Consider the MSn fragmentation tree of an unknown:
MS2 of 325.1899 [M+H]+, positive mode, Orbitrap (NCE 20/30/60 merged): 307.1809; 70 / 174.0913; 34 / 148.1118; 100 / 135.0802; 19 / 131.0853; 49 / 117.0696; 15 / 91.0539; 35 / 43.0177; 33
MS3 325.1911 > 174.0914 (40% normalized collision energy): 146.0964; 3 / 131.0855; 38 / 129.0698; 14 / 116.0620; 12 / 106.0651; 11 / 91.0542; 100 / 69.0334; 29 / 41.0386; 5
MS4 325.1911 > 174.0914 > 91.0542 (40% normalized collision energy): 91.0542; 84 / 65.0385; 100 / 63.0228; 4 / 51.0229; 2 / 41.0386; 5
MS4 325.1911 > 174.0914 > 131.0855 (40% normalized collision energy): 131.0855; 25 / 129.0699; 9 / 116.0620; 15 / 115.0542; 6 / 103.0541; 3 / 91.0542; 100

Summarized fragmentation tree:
C20H25N2O2+ -(C9H13NO)-> C11H12NO+ -(C4H5NO)-> C7H7+
C20H25N2O2+ -(C9H13NO)-> C11H12NO+ -(CHNO)-> C10H11+
Q: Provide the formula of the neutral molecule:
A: C20H24N2O2
Q: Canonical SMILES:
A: CC(O)c1ccc(CNC(=O)N2CCC(c3ccccc3)C2)cc1
